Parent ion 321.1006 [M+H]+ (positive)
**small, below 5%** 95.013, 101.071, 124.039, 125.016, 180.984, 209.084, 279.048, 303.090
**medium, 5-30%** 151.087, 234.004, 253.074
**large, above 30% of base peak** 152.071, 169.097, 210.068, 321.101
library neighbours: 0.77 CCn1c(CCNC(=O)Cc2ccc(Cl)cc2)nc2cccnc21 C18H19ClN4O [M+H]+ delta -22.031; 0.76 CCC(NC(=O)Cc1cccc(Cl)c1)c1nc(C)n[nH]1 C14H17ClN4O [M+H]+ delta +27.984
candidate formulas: C10H20F3N2O2PS (-0.6 ppm), C16H17ClN2O3 (+1.7 ppm), C10H21FO8S (-2.5 ppm), C8H21ClN4O5S (+3.8 ppm), C12H15F3N4OS (+4.6 ppm); 35 CHNOPSFCl formulas within 5 ppm
formula: C16H17ClN2O3
precursor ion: C16H18ClN2O3+
fragments: 253.074 C12H14ClN2O2+, 210.068 C11H13ClNO+, 169.097 C8H13N2O2+, 152.071 C8H10NO2+, 151.087 C8H11N2O+
groups: amide; benzene ring; furan; aryl chloride
smiles: O=C(Cc1ccc(Cl)cc1)NCCCNC(=O)c1ccco1
name: N-(3-{[(4-chlorophenyl)acetyl]amino}propyl)furan-2-carboxamide
instrument: Orbitrap ID-X
collision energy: NCE 20
